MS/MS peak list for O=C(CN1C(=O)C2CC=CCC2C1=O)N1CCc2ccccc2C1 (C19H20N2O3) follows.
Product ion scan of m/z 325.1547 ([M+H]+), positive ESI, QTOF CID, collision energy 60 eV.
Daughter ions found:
77.039 47.7; 79.054 100.0; 81.070 4.5; 91.055 21.2; 93.070 5.8; 105.070 17.6; 107.049 8.5; 115.055 12.6
117.070 16.6; 119.073 5.2; 130.065 2.4; 134.097 23.7; 146.097 2.3; 164.071 3.4
